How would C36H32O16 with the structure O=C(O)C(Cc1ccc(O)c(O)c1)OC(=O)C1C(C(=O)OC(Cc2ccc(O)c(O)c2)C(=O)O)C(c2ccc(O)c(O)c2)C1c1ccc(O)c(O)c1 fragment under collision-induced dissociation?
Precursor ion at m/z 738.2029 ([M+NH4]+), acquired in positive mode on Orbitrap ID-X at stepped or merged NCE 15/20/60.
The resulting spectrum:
135.0437/13,163.0389/100,343.0807/33
